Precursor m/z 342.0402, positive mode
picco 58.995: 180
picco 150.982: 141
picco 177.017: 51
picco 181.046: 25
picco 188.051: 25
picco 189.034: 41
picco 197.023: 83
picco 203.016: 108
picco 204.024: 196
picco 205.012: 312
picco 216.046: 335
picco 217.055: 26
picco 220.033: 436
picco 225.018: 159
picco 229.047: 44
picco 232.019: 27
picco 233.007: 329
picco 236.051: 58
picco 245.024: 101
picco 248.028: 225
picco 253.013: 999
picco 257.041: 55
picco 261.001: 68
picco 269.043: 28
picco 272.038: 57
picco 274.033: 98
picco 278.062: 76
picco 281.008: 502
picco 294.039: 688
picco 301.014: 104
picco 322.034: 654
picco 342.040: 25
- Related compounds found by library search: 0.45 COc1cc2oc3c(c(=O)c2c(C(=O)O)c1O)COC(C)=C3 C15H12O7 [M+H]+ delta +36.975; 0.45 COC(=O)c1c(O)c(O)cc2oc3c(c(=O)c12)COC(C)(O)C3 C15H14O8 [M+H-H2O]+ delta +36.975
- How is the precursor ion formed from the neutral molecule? [M+H]+
- Formula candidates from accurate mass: C9H12FN3O8S (0.0 ppm), C15H10F3NO3S (-1.2 ppm), C15H8ClN5O3 (+4.0 ppm); 54 CHNOPSFCl formulas within 5 ppm
- Best-fit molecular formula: C15H10F3NO3S
- Annotation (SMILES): Cc1nc(-c2c(C(F)(F)F)oc3cc(O)cc(C)c3c2=O)cs1
- Instrument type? Orbitrap ID-X
- Energy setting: 60% (normalized)
